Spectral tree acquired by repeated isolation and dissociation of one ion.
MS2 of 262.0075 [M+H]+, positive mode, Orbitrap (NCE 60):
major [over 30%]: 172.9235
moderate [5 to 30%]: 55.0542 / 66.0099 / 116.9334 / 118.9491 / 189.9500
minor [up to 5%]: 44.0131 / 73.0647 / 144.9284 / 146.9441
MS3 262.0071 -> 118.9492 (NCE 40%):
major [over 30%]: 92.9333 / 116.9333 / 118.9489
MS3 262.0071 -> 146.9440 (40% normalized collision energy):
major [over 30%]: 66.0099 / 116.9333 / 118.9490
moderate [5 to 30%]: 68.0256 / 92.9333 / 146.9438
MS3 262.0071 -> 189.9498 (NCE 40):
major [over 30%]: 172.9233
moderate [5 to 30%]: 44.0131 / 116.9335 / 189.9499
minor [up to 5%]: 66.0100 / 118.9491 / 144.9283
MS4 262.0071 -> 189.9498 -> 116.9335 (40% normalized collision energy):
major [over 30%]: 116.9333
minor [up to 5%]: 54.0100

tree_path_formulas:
C9H13BrNO3+ -(C6H9NO3)-> C3H4Br+
C9H13BrNO3+ -(C5H9NO2)-> C4H4BrO+
C9H13BrNO3+ -(C4H8O)-> C5H5BrNO2+ -(C2H3NO2)-> C3H2Br+
1. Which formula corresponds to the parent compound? C9H12BrNO3
2. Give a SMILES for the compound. CC(C)(CO)NC(=O)c1ccc(Br)o1
